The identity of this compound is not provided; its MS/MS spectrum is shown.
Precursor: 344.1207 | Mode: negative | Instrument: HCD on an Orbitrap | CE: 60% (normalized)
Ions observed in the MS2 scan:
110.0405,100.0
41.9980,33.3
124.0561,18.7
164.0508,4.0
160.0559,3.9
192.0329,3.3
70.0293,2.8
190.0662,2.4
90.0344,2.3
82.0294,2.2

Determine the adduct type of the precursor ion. [M-H]-
The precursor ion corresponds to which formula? C18H16F2N3O2-
Fragment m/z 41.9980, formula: CNO-
Neutral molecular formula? C18H17F2N3O2
Substructures: lactam; urea; benzene ring; aryl fluoride
Identify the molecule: 3-[1-(4-FLUORO-3-METHYLPHENYL)-2-OXOPYRROLIDIN-3-YL]-1-(4-FLUOROPHENYL)UREA
SMILES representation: Cc1cc(N2CCC(NC(=O)Nc3ccc(F)cc3)C2=O)ccc1F
